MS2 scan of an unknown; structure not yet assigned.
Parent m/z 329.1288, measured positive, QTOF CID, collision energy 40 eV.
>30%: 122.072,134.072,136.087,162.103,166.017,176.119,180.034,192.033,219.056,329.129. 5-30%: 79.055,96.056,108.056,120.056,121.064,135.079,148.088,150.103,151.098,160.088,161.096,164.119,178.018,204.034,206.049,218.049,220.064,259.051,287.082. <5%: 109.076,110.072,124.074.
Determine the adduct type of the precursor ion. [M+H]+. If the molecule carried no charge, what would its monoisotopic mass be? 328.1203. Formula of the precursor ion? C16H18ClN6+. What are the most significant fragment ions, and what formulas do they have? 192.033 C9H7ClN3+, 180.034 C8H7ClN3+, 176.119 C10H14N3+, 166.017 C7H5ClN3+, 134.072 C7H8N3+. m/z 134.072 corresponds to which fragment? C7H8N3+. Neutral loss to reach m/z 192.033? C7H11N3. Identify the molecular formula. C16H17ClN6. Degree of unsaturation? 11. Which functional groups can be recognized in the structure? nitrile, pyridine, piperidine, aryl chloride. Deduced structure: C1(c2nncn2C2CC2)CCCN(c2ncc(C#N)cc2Cl)C1.
